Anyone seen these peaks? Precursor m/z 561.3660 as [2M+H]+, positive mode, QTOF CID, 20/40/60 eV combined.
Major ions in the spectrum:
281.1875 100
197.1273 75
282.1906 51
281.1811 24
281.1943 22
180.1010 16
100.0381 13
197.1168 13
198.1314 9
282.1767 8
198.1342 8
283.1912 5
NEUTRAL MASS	280.1787
FORMULA	C15H24N2O3
GROUPS	amide, imide
NAME	N-[4-(2,5-dioxopyrrolidin-1-yl)cyclohexyl]pentanamide
SMILES	CCCCC(=O)NC1CCC(N2C(=O)CCC2=O)CC1
